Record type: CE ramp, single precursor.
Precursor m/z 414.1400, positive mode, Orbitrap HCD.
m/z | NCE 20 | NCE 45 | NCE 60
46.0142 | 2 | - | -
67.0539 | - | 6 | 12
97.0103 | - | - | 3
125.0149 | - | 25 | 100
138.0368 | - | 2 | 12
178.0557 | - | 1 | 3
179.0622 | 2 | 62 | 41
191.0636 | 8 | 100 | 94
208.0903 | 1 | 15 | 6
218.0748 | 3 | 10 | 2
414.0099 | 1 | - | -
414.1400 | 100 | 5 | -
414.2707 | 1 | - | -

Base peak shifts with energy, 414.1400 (C22H25ClN3OS+) first, then 125.0149 (C7H6Cl+) at the top of the ramp.
Selected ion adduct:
[M+H]+
From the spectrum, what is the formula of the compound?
C22H24ClN3OS
Structure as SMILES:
c1(-c2cn(C)c(CCNC(=O)C3(c4ccc(Cl)cc4)CCCC3)n2)cccs1
